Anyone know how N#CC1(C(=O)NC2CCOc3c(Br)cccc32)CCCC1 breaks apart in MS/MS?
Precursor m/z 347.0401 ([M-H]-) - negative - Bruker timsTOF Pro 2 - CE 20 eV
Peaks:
92.0501 : 0.03
94.0671 : 0.56
170.9451 : 0.70
251.9666 : 0.53
319.0070 : 0.09
347.0407 : 1.00
